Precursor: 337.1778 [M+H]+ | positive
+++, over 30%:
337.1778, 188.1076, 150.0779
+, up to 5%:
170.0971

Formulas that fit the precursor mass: C18H20N6O (+2.0 ppm), C18H28N2S2 (+3.4 ppm), C23H22F2 (+4.7 ppm), C12H22F2N6O3 (-4.8 ppm); 41 CHNOPSFCl formulas within 10 ppm. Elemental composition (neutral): C18H20N6O. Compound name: 1-{3-[1-({1-methyl-1H-pyrazolo[3,4-d]pyrimidin-4-yl}amino)ethyl]phenyl}pyrrolidin-2-one. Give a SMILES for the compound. CC(Nc1ncnc2c1cnn2C)c1cccc(N2CCCC2=O)c1. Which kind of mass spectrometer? Bruker timsTOF Pro 2. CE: 20 eV. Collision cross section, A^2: 179.6.
